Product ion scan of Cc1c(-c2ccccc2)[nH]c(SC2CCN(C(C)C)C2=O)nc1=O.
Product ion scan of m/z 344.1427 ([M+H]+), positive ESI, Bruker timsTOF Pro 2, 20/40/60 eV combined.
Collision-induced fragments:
344.1435 (999), 311.1618 (88), 296.1398 (147), 219.0591 (93), 187.0872 (145), 158.0643 (131), 117.0707 (117), 116.0173 (211)
Ion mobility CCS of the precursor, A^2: 180.5
